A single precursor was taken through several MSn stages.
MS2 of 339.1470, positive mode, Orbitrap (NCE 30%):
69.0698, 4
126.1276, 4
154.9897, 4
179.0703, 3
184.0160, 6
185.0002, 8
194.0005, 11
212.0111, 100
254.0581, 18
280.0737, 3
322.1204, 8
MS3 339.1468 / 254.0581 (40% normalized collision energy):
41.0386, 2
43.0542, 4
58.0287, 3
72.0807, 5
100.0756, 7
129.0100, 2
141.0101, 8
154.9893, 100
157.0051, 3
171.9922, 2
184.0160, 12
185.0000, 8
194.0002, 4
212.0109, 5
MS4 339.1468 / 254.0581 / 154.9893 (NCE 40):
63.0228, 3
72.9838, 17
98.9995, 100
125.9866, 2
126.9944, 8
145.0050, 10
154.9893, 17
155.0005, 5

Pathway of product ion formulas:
C17H24ClN2O3+, minus C5H11N gives C12H13ClNO3+, minus C5H9NO gives C7H4ClO2+
The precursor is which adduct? [M+H]+. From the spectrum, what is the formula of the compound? C17H23ClN2O3. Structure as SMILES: CC(C)N(C(=O)COc1ccc(Cl)cc1C(N)=O)C1CCCC1.
